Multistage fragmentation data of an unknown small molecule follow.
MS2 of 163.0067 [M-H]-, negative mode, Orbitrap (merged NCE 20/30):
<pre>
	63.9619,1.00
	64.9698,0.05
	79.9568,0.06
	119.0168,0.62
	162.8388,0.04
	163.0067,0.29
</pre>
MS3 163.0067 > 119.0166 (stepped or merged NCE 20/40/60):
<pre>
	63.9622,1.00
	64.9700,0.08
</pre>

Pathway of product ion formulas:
C5H7O4S- -(CO2)-> C4H7O2S-
Formula: C5H8O4S
Smiles: C1CS(=O)(=O)CC1C(=O)O
